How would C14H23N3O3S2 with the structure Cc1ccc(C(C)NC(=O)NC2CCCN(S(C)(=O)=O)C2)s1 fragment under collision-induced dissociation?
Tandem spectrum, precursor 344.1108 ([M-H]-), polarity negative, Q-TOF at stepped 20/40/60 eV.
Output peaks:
Masse 63.963 Int. 9, Masse 78.973 Int. 7, Masse 78.986 Int. 14, Masse 79.959 Int. 5, Masse 93.996 Int. 12, Masse 125.071 Int. 4, Masse 136.045 Int. 6, Masse 140.055 Int. 21,
Masse 140.059 Int. 12, Masse 177.068 Int. 30, Masse 177.072 Int. 100, Masse 344.111 Int. 64
Ion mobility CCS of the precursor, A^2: 182.8
